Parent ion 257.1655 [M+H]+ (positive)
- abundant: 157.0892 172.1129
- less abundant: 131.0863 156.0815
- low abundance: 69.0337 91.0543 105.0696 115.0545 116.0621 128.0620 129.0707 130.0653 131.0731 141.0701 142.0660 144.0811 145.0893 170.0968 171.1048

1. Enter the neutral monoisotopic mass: 256.1576
2. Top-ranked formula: C16H20N2O
3. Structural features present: amide; benzene ring; indole
4. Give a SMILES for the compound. C1CC1C(=O)NCCc1cn(C)c2c(C)cccc12
5. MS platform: Bruker timsTOF Pro 2
6. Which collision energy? 40 eV
7. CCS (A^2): 156.1
